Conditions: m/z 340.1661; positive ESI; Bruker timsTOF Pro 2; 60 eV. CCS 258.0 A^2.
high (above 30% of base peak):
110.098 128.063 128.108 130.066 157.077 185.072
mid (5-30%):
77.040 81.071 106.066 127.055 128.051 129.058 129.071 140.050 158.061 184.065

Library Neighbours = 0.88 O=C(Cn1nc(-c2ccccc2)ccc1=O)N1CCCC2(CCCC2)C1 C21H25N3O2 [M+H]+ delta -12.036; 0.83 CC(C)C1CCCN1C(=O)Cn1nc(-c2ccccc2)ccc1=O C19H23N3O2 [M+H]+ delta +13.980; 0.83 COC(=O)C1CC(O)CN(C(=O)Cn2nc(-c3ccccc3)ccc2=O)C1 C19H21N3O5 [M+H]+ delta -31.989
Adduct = [M+H]+
Neutral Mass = 339.1583
Formula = C19H21N3O3
Precursor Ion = C19H22N3O3+
Fragments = 185.072 C11H9N2O+; 184.065 C11H8N2O+; 157.077 C10H9N2+; 130.066 C9H8N+; 128.108 C7H14NO+; 110.098 C7H12N+; 106.066 C7H8N+; 81.071 C6H9+
Diagnostic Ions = 77.040 = phenyl
Groups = amide, alcohol, benzene ring, pyrrolidine
Smiles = O=C(Cn1nc(-c2ccccc2)ccc1=O)N1CC2CCC(O)C2C1
